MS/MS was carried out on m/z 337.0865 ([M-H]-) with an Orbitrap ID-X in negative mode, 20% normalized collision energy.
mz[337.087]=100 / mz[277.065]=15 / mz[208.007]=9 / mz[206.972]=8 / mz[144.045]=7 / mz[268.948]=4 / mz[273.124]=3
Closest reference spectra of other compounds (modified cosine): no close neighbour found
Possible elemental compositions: C9H17F3N2O8 (+0.2 ppm), C15H18N2O5S (+0.4 ppm), C14H24FO2PS2 (-0.5 ppm), C12H19FN2O6S (-3.0 ppm), C17H20Cl2N2O (-4.4 ppm); 51 CHNOPSFCl formulas within 5 ppm
What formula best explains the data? C15H18N2O5S
Calculate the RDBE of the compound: 8
SMILES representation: COC(=O)C(NS(=O)(=O)c1cnc(-c2ccccc2)o1)C(C)C
Structure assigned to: methyl (2S)-3-methyl-2-(2-phenyl-1,3-oxazole-5-sulfonamido)butanoate
